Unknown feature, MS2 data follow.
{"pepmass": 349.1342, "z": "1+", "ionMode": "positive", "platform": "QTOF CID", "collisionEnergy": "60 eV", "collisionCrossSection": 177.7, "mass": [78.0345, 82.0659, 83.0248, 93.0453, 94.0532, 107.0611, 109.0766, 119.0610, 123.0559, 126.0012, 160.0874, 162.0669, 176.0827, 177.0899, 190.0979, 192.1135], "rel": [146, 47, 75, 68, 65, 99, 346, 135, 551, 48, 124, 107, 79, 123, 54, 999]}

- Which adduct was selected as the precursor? [M+H]+
- Exact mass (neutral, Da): 348.1256
- Formula, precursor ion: C16H21N4O3S+
- Peak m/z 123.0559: C6H7N2O+
- Mass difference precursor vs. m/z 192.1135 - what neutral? C6H7NO2S
- What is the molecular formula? C16H20N4O3S
- What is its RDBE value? 9
- Which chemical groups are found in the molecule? ester; methoxy; aniline nitrogen; pyrrolidine; thiazole; pyrimidine
- Best-matching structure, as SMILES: COC(=O)c1nc(C2CCCN2c2nc(C)cc(OC)n2)sc1C
